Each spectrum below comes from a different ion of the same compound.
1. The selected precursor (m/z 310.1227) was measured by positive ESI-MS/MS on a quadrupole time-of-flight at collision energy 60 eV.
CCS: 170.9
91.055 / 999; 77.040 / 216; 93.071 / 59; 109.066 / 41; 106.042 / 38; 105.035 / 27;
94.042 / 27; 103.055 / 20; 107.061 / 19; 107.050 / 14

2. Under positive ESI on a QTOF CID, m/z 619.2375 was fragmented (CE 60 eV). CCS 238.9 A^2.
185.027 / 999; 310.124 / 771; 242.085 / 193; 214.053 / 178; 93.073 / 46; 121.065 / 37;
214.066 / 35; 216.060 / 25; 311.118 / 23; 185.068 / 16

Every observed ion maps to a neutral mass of 309.1154 from 310.1227 as [M+H]+; 309.1151 from 619.2375 as [2M+H]+.
FORMULA: C14H19N3O3S
FRAGMENTS: from the [M+H]+ precursor, 109.066 C7H9O+; 93.071 C7H9+; 91.055 C7H7+; 77.040 C6H5+
NAME: N-[3-(1H-imidazol-1-yl)propyl]-2-methoxy-5-methylbenzene-1-sulfonamide
SMILES: COc1ccc(C)cc1S(=O)(=O)NCCCn1ccnc1
